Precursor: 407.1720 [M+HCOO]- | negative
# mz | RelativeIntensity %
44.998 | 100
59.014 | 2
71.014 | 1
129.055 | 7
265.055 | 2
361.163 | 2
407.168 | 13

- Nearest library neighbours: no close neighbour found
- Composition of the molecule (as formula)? C20H26O6
- Identify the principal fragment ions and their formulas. 129.055 C6H9O3-, 44.998 CHO2-
- Identify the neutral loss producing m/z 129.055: C15H18O5
- Which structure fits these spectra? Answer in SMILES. c1(C2CC3(C(=O)O2)C(C)CC(O)C2(CO)C(CO)=CCCC32)ccoc1
- Most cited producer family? Lamiaceae
- Instrument: Orbitrap ID-X, MSn scans merged into one pseudo-MS2
- CE: merged NCE 15/20/40/60
